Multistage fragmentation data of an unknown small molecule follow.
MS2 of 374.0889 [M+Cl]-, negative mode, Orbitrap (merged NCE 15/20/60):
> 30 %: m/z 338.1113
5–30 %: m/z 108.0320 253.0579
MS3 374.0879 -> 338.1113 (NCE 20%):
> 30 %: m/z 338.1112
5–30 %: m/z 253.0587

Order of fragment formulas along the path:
C16H16ClF3N3O2- -(ClH)-> C16H15F3N3O2-
1. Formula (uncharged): C16H16F3N3O2
2. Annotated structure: CC(N)CC(=O)Nc1ccc(Oc2ccc(C(F)(F)F)cc2)nc1
